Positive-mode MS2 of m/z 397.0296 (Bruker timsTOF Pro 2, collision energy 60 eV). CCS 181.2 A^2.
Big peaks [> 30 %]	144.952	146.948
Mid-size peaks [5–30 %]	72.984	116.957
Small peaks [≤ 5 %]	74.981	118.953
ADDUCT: [M+H]+
NEUTRAL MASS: 396.0217
FORMULA: C13H17ClN2O6S2
FRAGMENTS: 144.952 C5H2ClOS+, 116.957 C4H2ClS+
SMILES: C1CN(C(=O)c2ccc(Cl)s2)CC(CN(CC(=O)O)S(C)(=O)=O)O1
